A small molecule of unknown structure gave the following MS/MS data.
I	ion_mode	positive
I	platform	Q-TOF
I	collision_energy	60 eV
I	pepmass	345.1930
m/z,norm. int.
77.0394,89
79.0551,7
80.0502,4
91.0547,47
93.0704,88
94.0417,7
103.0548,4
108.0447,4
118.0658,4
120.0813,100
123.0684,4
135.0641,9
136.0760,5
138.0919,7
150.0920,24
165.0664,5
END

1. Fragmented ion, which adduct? [M+H]+
2. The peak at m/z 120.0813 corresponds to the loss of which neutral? C10H15N3O3
3. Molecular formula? C18H24N4O3
4. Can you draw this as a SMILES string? C1OCC2CN(Cc3ncc(C)c(OC)c3C)CC12c1nnc(C)o1
